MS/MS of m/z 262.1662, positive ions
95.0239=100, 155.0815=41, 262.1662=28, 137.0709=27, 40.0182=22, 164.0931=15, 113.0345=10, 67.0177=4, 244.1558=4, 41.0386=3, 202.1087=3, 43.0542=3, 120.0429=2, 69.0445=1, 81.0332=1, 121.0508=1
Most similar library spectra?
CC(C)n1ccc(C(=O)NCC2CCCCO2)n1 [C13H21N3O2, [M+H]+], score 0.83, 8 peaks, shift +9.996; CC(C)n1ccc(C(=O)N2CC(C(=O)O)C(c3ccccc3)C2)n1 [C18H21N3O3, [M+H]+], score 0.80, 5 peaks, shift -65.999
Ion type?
[M+H]+
Formulas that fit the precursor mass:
C13H19N5O (-0.1 ppm), C10H20FN5O2 (-4.5 ppm), C12H23NO5 (+5.0 ppm); 5 CHNOPSFCl formulas within 5 ppm
Provide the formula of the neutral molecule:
C13H19N5O
Report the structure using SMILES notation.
n1c(CC)c(NC(=O)c2ccn(C(C)C)n2)cn1C
Instrument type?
Orbitrap ID-X, MSn scans merged into one pseudo-MS2
CE:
stepped or merged NCE 20/30/40/45/60
